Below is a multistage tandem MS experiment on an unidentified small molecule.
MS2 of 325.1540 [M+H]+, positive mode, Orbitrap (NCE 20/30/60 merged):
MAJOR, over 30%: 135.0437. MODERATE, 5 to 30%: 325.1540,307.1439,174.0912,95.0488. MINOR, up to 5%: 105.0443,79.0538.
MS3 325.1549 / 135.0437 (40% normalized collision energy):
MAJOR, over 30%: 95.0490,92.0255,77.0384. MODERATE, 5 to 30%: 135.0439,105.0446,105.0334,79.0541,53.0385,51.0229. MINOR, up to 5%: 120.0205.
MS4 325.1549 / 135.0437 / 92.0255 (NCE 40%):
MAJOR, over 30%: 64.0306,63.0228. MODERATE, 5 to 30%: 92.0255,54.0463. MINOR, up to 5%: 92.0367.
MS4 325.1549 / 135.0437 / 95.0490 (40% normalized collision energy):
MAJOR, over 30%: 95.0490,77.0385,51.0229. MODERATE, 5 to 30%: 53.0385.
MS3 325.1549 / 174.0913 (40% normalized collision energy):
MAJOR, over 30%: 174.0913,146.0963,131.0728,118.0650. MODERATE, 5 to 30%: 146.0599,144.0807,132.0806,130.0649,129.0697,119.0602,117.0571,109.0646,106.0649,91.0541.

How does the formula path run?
C19H21N2O3+, minus C11H14N2O gives C8H7O2+, minus C2H3O gives C6H4O+
C19H21N2O3+, minus C11H14N2O gives C8H7O2+, minus C2O gives C6H7O+
C19H21N2O3+, minus C8H9NO2 gives C11H12NO+
1. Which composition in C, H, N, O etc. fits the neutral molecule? C19H20N2O3
2. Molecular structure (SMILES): COc1ccccc1C(=O)NC1CCN(c2ccc(C)cc2)C1=O
